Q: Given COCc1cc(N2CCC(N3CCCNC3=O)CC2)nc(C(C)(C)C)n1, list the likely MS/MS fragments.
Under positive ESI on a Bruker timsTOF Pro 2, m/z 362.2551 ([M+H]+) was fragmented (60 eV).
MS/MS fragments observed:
82.066/360 [C5H8N+]
93.045/258 [C5H5N2+]
139.087/1000 [C7H11N2O+]
161.098/119
167.118/143 [C9H15N2O+]
208.145/976 [C11H18N3O+]
246.161/186 [C14H20N3O+]
262.192/325 [C15H24N3O+]
CCS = 194.8
